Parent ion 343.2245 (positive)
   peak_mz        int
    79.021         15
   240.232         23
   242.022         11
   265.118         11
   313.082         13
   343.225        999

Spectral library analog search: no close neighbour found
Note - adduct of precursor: [M+Na]+
Possible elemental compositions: C20H32O3 (+0.4 ppm), C15H33ClN4O (+3.1 ppm), C17H33FO4 (-3.1 ppm), C14H33N4O2P (+3.6 ppm); 6 CHNOPSFCl formulas within 5 ppm
Neutral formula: C20H32O3
SMILES: CC1=CC(=O)CC2C1(C)CCC(C)C2(C)CCC(C)CC(=O)O
Known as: DITERPENE DERIV 329
Instrument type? Orbitrap ID-X
CE: NCE 20%
